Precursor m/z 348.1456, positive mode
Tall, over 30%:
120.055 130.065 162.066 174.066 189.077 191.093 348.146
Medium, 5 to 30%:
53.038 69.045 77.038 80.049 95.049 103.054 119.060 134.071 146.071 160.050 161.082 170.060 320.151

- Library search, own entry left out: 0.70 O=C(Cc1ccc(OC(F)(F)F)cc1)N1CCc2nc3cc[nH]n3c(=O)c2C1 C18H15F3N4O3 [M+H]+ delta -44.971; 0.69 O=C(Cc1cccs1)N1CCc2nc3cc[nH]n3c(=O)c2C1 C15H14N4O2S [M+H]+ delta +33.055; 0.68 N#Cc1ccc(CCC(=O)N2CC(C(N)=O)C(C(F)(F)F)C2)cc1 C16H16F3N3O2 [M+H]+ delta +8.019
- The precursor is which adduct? [M+H]+
- What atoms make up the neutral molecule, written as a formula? C19H17N5O2
- Determine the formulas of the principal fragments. 189.077 C9H9N4O+, 162.066 C8H8N3O+, 130.065 C9H8N+
- What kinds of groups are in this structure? amide, benzene ring, indole, pyrazole, pyrimidine
- Any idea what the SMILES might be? O=C(Cc1c[nH]c2ccccc12)N1CCc2nc3cc[nH]n3c(=O)c2C1
- MS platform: Orbitrap ID-X, MSn scans merged into one pseudo-MS2
- Collision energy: merged NCE 20/30/40/60
